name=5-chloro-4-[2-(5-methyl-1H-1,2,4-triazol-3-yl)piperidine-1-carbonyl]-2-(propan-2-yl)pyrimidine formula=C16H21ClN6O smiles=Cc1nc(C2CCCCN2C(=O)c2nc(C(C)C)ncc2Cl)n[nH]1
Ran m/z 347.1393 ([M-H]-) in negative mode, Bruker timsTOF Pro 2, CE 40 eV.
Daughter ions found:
LARGE [over 30%] at m/z 191.0939 [C9H11N4O-].
MEDIUM [5 to 30%] at m/z 121.0641 / 132.0563 [C7H6N3-] / 148.0876 [C8H10N3-].
SMALL [up to 5%] at m/z 122.0716 [C6H8N3-] / 134.0719 [C7H8N3-] / 163.1001.
Ion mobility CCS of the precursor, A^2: 183.3
